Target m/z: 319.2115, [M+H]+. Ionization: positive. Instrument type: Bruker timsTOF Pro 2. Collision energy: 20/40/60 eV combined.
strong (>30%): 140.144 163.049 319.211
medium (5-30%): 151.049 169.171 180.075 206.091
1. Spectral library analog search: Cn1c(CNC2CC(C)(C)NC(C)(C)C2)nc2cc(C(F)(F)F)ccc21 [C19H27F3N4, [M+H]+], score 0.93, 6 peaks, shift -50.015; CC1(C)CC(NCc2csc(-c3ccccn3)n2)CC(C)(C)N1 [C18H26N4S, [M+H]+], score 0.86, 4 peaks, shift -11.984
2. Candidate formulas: C16H30O6 (0.0 ppm), C15H25F3N4 (+3.4 ppm), C13H22N10 (+4.2 ppm), C14H27FN4O3 (-7.8 ppm); 14 CHNOPSFCl formulas within 10 ppm
3. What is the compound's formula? C15H25F3N4
4. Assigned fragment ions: 206.091 C8H11F3N3+, 180.075 C6H9F3N3+, 163.049 C6H6F3N2+, 151.049 C5H6F3N2+, 140.144 C9H18N+
5. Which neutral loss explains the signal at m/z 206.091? C7H15N
6. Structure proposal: CC1(C)CC(NCc2nccn2CC(F)(F)F)CC(C)(C)N1
